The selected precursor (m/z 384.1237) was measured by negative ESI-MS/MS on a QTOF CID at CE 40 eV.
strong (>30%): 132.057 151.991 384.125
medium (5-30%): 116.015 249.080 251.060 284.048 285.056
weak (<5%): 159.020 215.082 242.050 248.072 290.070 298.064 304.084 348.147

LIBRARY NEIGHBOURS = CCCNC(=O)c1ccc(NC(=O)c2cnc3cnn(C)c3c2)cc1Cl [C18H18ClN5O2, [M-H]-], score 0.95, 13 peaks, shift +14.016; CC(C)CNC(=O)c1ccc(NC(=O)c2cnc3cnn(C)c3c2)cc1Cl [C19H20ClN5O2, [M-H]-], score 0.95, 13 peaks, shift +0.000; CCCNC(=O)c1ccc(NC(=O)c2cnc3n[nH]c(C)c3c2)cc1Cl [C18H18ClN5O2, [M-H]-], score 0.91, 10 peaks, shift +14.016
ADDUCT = [M-H]-
CANDIDATE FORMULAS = C19H20ClN5O2 (+1.1 ppm), C20H15N7O2 (+5.9 ppm), C12H25ClFN7S2 (+6.3 ppm); 114 CHNOPSFCl formulas within 10 ppm
FORMULA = C19H20ClN5O2
FRAGMENTS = 285.056 C14H10ClN4O-, 251.060 C12H12ClN2O2-, 151.991 C7H3ClNO-, 132.057 C7H6N3-, 116.015 C7H2NO-
SMILES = CC(C)CNC(=O)c1ccc(NC(=O)c2cnc3c(cnn3C)c2)cc1Cl
